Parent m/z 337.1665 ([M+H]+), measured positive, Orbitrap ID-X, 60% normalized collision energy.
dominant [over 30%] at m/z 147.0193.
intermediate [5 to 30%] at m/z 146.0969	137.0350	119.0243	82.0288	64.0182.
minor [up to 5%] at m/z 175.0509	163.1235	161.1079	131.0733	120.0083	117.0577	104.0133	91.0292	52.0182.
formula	C19H20N4O2
rdbe	12
groups	amide; pyridine; piperidine
smiles	CCc1noc2ncc(C(=O)N3CCC(c4ccccn4)CC3)cc12
